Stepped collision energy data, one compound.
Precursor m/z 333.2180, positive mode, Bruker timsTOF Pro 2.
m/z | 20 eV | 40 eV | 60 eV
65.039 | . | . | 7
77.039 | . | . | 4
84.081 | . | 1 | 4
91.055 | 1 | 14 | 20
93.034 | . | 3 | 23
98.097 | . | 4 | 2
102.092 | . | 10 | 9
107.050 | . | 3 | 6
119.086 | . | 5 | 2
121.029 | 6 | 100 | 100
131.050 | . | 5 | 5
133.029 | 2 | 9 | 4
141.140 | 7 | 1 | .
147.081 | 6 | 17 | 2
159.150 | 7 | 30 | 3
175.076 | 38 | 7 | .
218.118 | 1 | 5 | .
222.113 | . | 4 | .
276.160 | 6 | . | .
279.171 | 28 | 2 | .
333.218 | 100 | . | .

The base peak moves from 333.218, C19H29N2O3+, at the lowest energy to 121.029, C7H5O2+, at the highest.
1. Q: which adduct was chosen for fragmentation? [M+H]+
2. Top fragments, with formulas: 279.171 C15H23N2O3+, 175.076 C11H11O2+, 159.150 C8H19N2O+, 147.081 C10H11O+, 121.029 C7H5O2+, 93.034 C6H5O+, 91.055 C7H7+
3. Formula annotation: C19H28N2O3
4. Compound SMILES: CC1CN(C(=O)c2ccccc2OC2CCC2)CC(C)N1CCO
5. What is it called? 2-[(2R,6S)-4-(2-cyclobutoxybenzoyl)-2,6-dimethylpiperazin-1-yl]ethan-1-ol
